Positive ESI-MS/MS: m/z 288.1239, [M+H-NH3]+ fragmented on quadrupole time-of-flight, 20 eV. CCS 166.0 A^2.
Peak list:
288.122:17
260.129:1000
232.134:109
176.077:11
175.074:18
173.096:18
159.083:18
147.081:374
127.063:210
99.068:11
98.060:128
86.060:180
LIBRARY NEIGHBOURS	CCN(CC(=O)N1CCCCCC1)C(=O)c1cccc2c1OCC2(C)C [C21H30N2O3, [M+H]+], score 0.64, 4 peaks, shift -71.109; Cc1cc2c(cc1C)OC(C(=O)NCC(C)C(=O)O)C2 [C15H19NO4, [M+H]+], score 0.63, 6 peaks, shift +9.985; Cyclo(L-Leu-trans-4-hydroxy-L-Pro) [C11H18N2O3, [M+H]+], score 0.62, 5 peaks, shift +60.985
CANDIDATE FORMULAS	C9H20N8O2S (+0.6 ppm), C19H19F3 (-2.3 ppm), C16H20N2O4 (+2.8 ppm); 30 CHNOPSFCl formulas within 10 ppm
FORMULA	C16H20N2O4
PRECURSOR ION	C16H18NO4+
FRAGMENTS	260.129 C15H18NO3+; 147.081 C10H11O+; 127.063 C6H9NO2+; 98.060 C5H8NO+; 86.060 C4H8NO+
GROUPS	amide, benzene ring, morpholine
SMILES	NC(=O)C1COCCN1C(=O)COc1ccc2c(c1)CCC2
